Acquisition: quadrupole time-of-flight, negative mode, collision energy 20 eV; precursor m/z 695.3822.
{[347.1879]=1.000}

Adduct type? [2M-H]-. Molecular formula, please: C21H24N4O. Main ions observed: 347.1879 C21H23N4O-.
